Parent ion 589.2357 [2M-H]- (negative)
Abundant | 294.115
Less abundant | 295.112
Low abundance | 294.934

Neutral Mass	295.1220
Formula	C15H18FNO4
Rdbe	7
Instrument	Bruker timsTOF Pro 2
Collision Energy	20 eV
Ccs	238.3
